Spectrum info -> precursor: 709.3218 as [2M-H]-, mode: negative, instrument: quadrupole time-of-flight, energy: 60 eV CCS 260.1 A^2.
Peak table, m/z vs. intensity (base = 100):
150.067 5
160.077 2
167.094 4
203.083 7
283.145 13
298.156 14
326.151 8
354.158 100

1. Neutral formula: C18H21N5O3
2. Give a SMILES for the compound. CC1(C)C(=O)Nc2ccc(C(=O)N3CCCCC3c3nc(=O)[nH][nH]3)cc21
